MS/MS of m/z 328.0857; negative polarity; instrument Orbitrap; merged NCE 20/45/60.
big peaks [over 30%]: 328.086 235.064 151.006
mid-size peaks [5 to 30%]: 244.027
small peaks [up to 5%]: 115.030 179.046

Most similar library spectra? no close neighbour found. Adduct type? [M-H]-. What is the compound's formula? C17H16ClN3O2. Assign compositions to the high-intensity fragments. 244.027 C12H7ClN3O-. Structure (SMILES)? CCCCC(=O)Nc1ccc(-c2nc3ncccc3o2)c(Cl)c1. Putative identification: N-(3-chloro-4-[1,3]oxazolo[4,5-b]pyridin-2-ylphenyl)pentanamide.
